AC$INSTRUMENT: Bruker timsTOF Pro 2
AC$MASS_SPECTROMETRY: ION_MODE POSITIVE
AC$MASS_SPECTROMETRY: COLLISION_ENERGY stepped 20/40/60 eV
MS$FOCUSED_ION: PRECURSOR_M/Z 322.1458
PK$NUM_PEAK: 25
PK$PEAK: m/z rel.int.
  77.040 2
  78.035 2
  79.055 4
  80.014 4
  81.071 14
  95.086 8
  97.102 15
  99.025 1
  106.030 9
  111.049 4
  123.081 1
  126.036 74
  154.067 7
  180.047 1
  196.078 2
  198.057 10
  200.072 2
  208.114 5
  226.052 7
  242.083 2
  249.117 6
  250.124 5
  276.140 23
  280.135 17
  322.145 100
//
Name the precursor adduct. [M+H]+
Predicted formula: C17H20FNO4
Inferred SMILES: O(c1ccc(NC(=O)CC2=CCCCC2)cc1F)C(C)C(=O)O
